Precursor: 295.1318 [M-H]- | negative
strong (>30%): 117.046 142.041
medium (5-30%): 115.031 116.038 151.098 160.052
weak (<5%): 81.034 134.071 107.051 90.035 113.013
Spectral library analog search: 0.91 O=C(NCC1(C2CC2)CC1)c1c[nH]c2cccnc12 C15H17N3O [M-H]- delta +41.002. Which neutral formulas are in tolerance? C12H25O6P (+0.7 ppm), C7H18ClFN10 (+0.8 ppm), C15H16N6O (+1.7 ppm), C15H24N2S2 (+3.3 ppm); 30 CHNOPSFCl formulas within 10 ppm. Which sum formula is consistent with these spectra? C15H16N6O. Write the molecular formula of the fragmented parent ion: C15H15N6O-. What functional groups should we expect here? amide; benzene ring; piperidine; imidazole. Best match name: 4-[2-(1H-1,2,4-triazol-3-yl)piperidine-1-carbonyl]-1H-1,3-benzodiazole. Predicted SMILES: O=C(c1cccc2[nH]cnc12)N1CCCCC1c1nc[nH]n1. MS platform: Bruker timsTOF Pro 2. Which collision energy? 60 eV. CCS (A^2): 165.3.
